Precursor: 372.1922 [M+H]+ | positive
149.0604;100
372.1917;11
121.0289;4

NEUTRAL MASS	371.1845
FORMULA	C20H25N3O4
FRAGMENTS	149.0604 C9H9O2+; 121.0289 C7H5O2+
RDBE	10
GROUPS	amide; methoxy; benzene ring; piperidine
SMILES	CCOc1ccc(C(=O)N2CCC(OC)(c3nc(C4CC4)no3)CC2)cc1
INSTRUMENT	Bruker timsTOF Pro 2
COLLISION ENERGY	20 eV
CCS	198.8
